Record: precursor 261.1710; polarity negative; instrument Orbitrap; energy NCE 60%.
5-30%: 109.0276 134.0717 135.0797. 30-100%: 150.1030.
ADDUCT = [M-H]-
FORMULA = C14H22N4O
FRAGMENTS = 150.1030 C8H12N3-, 135.0797 C7H9N3-, 134.0717 C7H8N3-
RDBE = 6
GROUPS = urea, pyrimidine
SMILES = CC1CC(NC(=O)Nc2cnc(C(C)(C)C)nc2)C1
